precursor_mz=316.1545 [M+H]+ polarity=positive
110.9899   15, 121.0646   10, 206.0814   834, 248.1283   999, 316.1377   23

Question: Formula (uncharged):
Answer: C18H21NO4
Question: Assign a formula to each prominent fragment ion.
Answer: 248.1283 C14H18NO3+; 206.0814 C11H12NO3+
Question: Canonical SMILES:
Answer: CC1=C(C(=O)OC(C)C)C(c2ccco2)C2=C(CCCC2=O)N1
Question: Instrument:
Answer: Orbitrap ID-X
Question: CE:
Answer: 20% (normalized)
